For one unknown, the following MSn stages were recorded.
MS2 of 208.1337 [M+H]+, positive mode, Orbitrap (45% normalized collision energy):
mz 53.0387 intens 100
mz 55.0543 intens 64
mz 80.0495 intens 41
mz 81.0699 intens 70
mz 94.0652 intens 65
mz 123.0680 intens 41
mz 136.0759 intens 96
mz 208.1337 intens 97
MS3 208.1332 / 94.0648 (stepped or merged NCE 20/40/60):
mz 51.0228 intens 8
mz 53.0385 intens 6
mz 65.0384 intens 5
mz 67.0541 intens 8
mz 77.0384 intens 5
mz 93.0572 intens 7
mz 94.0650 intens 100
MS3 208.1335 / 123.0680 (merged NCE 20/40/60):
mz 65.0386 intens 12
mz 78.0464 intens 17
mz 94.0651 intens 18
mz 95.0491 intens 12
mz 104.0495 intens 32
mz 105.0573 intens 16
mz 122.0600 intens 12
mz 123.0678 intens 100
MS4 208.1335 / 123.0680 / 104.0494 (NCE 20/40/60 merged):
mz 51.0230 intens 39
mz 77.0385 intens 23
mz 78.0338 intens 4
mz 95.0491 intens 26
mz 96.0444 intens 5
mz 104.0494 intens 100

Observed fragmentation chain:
C12H18NO2+, minus C6H10O2 gives C6H8N+
C12H18NO2+, minus C5H9O gives C7H9NO+, minus H3O gives C7H6N+
formula	C12H17NO2
name	Ciclopirox
smiles	Cc1cc(C2CCCCC2)n(O)c(=O)c1
